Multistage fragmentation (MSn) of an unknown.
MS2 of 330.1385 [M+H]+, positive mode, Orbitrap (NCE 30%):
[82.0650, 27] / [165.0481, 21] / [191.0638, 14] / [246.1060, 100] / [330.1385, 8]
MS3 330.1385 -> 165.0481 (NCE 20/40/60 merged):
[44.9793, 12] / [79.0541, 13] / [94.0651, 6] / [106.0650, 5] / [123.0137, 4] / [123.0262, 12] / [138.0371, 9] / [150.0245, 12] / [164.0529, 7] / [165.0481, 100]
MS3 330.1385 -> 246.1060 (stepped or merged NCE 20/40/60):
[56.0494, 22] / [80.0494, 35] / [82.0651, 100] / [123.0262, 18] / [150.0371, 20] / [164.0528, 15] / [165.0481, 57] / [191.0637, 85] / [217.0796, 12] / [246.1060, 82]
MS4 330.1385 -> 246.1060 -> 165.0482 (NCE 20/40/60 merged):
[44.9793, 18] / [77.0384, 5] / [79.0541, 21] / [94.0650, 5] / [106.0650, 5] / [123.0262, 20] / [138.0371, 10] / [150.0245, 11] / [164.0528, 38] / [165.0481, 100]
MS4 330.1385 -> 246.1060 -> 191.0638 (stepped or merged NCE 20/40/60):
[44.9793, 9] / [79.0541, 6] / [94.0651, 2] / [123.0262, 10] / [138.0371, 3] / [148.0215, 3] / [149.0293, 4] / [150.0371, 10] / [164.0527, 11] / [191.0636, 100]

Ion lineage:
C16H20N5OS+ -(C8H11N3O)-> C8H9N2S+
C16H20N5OS+ -(C3H4N2O)-> C13H16N3S+ -(C5H7N)-> C8H9N2S+
C16H20N5OS+ -(C3H4N2O)-> C13H16N3S+ -(C3H5N)-> C10H11N2S+
Best-fit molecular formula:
C16H19N5OS
Predicted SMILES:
C1CN(Cc2nnc(C)o2)CCN1c1nc2c(C)cccc2s1
